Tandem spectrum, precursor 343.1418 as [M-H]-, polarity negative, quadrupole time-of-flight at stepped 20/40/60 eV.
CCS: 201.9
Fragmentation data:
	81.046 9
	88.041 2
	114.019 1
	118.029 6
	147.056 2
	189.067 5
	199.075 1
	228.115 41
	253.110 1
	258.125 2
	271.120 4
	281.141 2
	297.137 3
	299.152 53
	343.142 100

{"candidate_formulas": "C17H20N4O4 (+1.8 ppm), C14H26F2O5S (+6.3 ppm), C12H26F2N4OS2 (-7.4 ppm); 61 CHNOPSFCl formulas within 10 ppm", "formula": "C17H20N4O4", "precursor_ion": "C17H19N4O4-", "smiles": "C(=O)(NC(C)C(=O)O)c1ccc(NC(=O)c2cc(C)nn2CC)cc1"}
